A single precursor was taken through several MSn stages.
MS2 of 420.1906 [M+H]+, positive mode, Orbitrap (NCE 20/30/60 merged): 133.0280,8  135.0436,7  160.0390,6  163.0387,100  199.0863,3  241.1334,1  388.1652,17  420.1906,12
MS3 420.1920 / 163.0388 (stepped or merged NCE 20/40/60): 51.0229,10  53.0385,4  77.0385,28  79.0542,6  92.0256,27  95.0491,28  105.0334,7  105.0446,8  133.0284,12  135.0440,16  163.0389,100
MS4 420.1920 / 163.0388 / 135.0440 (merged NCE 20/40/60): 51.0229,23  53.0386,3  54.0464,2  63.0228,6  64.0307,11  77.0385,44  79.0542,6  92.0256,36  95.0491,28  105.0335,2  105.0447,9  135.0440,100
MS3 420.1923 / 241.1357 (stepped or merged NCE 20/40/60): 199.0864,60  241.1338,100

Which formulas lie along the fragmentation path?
C24H26N3O4+, minus C15H19N3O gives C9H7O3+, minus CO gives C8H7O2+
1. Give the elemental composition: C24H25N3O4
2. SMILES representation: COC(=O)c1ccccc1C(=O)N1CCCC(Cc2nc(-c3ccccc3C)no2)C1
